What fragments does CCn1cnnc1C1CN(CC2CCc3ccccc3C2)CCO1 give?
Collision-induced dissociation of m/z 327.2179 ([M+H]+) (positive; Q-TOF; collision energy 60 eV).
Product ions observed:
abundant [30-100%] | 91.0544 [C7H7+], 100.0760 [C5H10NO+], 105.0699 [C8H9+], 115.0543 [C9H7+], 117.0702 [C9H9+], 128.0623 [C10H8+], 129.0700 [C10H9+], 130.0779 [C10H10+], 145.1018 [C11H13+]
less abundant [5-30%] | 70.0402 [C2H4N3+], 96.0559 [C4H6N3+], 143.0861 [C11H11+]
